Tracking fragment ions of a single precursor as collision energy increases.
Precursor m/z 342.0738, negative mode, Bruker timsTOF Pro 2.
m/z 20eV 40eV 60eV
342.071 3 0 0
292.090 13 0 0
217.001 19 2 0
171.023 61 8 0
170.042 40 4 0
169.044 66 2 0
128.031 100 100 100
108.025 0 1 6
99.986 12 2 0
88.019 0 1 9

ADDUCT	[M-H]-
FRAGMENTS	217.001 C8H5F2NO2S-; 171.023 C6H7N2O2S-; 170.042 C8H6F2NO-; 169.044 C7H9N2OS-; 128.031 C6H4F2N-; 99.986 C3H2NOS-
FORMULA	C14H15F2N3O3S
SMILES	CC(C)c1noc(CS(=O)CC(=O)Nc2ccc(F)c(F)c2)n1
